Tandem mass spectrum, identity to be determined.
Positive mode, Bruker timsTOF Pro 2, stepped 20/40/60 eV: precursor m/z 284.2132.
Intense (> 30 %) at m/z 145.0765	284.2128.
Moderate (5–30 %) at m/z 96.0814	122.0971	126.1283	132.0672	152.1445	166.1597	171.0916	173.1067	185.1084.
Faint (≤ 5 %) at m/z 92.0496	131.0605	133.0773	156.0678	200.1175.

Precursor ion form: [M+H-H2O]+
Which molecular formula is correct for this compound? C18H27N3O
Best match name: 3-{[3-(1H-1,3-benzodiazol-2-yl)piperidin-1-yl]methyl}pentan-3-ol
Structure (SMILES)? CCC(O)(CC)CN1CCCC(c2nc3ccccc3[nH]2)C1
